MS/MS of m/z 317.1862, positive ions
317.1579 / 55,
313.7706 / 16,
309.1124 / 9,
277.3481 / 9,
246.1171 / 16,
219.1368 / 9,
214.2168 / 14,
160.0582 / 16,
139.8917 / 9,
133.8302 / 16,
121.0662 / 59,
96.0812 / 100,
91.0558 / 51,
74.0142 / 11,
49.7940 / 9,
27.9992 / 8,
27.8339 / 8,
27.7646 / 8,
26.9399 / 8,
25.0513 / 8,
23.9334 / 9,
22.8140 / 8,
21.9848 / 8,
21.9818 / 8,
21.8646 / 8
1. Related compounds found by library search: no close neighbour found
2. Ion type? [M+H]+
3. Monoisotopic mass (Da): 316.1787
4. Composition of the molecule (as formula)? C18H24N2O3
5. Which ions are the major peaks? 121.0662 C8H9O+, 96.0812 C6H10N+, 91.0558 C7H7+
6. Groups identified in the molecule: amide, benzene ring
7. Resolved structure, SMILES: Cc1ccc(OCC(=O)NC(C)(C)c2c(C)noc2C)cc1C
8. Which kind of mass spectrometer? Bruker timsTOF Pro 2
9. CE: 20/40/60 eV combined
10. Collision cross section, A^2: 265.8
